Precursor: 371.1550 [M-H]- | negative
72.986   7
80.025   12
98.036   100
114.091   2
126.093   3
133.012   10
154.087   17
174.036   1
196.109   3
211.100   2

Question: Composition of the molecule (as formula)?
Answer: C19H24N4O2S
Question: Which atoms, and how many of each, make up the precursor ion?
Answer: C19H23N4O2S-
Question: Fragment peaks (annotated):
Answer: 154.087 C8H12NO2-
Question: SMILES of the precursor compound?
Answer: CC(C)CCC(=O)NCC(=O)Nc1nnc(C2(c3ccccc3)CC2)s1
Question: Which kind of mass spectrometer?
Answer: Bruker timsTOF Pro 2
Question: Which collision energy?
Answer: 60 eV
Question: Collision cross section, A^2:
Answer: 204.8
